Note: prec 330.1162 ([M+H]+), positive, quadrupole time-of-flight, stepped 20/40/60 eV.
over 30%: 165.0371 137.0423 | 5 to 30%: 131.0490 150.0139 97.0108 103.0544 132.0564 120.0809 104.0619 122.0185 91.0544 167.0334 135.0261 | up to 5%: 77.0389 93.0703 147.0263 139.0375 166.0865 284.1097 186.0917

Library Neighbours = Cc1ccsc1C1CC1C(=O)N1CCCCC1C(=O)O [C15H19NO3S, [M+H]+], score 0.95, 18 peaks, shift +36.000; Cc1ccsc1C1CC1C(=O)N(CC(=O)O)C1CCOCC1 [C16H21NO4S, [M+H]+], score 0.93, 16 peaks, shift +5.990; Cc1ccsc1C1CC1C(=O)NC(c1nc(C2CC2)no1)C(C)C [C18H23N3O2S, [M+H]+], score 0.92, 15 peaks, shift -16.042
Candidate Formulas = C18H19NO3S (+1.1 ppm), C10H18ClF6N3 (-1.3 ppm), C15H21Cl2N3O (+8.4 ppm), C14H21ClN3O2P (+8.9 ppm); 57 CHNOPSFCl formulas within 10 ppm
Formula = C18H19NO3S
Precursor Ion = C18H20NO3S+
Rdbe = 10
Groups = carboxylic acid, amide, benzene ring, thiophene
Smiles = Cc1ccsc1C1CC1C(=O)NC(Cc1ccccc1)C(=O)O
